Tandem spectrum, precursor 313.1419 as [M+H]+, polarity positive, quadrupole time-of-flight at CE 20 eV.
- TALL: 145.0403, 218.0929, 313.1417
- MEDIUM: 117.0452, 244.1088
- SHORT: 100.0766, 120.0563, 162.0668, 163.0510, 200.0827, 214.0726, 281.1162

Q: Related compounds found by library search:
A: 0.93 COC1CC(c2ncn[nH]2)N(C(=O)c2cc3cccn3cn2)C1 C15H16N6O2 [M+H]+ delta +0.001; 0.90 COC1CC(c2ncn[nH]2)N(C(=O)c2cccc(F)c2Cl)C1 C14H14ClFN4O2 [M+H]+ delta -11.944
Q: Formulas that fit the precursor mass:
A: C14H20F4O3 (-0.7 ppm), C13H21N4O3P (-1.6 ppm), C9H18F2N6O4 (-3.6 ppm), C15H16N6O2 (+3.7 ppm), C16H21FO5 (-8.6 ppm); 39 CHNOPSFCl formulas within 10 ppm
Q: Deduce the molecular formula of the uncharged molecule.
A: C15H16N6O2
Q: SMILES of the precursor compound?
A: n1c(C(=O)N2CC(OC)CC2c2ncn[nH]2)ccc2cc[nH]c12
